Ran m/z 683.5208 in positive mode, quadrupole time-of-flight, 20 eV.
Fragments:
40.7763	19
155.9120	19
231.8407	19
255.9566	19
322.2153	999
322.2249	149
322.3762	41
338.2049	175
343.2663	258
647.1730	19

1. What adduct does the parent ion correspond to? [2M+H]+
2. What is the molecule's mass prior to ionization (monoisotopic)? 341.2579
3. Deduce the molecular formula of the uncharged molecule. C20H31N5
4. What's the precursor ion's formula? C40H63N10+
5. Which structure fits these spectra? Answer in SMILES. CC(C)N1CCN(c2cccc(NCc3cnn(C(C)C)c3)c2)CC1
